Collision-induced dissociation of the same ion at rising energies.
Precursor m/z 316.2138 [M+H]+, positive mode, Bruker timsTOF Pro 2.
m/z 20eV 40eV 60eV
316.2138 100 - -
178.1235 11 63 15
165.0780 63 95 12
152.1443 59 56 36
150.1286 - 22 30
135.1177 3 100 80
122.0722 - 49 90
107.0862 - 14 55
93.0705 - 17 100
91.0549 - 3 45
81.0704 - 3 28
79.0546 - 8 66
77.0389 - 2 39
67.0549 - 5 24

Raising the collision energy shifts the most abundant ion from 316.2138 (C17H26N5O+) to 93.0705 (C7H9+).
Dominant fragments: 178.1235 C11H16NO+; 165.0780 C7H9N4O+; 152.1443 C10H18N+; 150.1286 C10H16N+; 135.1177 C10H15+; 122.0722 C6H8N3+; 107.0862 C8H11+; 93.0705 C7H9+. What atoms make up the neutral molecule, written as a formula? C17H25N5O. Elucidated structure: O=C(NCCNc1ncccn1)N1CC2CC3CC(C2)CC1C3.
